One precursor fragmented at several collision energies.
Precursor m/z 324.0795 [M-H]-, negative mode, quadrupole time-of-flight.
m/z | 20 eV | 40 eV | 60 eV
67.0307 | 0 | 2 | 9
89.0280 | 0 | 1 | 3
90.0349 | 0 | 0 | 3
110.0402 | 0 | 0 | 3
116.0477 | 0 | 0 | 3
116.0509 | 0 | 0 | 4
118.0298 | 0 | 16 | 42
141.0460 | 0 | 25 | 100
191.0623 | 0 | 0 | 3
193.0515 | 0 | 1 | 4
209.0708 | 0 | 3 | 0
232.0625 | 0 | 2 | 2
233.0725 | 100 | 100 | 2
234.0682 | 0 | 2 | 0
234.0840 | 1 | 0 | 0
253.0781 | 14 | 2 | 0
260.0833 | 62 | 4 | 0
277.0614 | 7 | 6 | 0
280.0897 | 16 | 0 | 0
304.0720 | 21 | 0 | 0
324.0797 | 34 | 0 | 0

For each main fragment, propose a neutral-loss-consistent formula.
304.0720 C17H10N3O3-, 280.0897 C16H11FN3O-, 260.0833 C16H10N3O-, 141.0460 C9H5N2-, 118.0298 C7H4NO-
So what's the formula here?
C17H12FN3O3
In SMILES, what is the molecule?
O=C(O)c1ccc(F)c(NC(=O)c2cccc(-n3cccn3)c2)c1
